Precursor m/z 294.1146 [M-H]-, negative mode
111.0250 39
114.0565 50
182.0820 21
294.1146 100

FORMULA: C15H18FNO4
GROUPS: carboxylic acid, amide, benzene ring, pyrrolidine, aryl fluoride
SMILES: O=C(O)C1CCN(C(=O)CCCOc2ccc(F)cc2)C1
INSTRUMENT: Bruker timsTOF Pro 2
COLLISION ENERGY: 20 eV
CCS: 168.3
